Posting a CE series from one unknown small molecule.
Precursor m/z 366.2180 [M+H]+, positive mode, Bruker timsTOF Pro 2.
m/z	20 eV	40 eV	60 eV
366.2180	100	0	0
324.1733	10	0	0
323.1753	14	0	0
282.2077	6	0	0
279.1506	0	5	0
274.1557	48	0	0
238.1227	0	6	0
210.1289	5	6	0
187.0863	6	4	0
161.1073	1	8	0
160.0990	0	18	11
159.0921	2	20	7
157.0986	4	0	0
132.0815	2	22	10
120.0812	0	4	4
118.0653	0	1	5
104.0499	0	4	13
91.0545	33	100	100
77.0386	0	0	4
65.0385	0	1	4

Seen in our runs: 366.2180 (C22H28N3O2+) tops the low-energy scan, 91.0545 (C7H7+) tops the high-energy scan.
Major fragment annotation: 324.1733 C19H22N3O2+; 323.1753 C20H23N2O2+; 274.1557 C15H20N3O2+; 160.0990 C10H12N2+; 159.0921 C10H11N2+; 132.0815 C9H10N+; 104.0499 C7H6N+; 91.0545 C7H7+. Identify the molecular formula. C22H27N3O2. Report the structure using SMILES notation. CC(C)N(Cc1ccccc1)C(=O)C(=O)N1CCN(c2ccccc2)CC1.
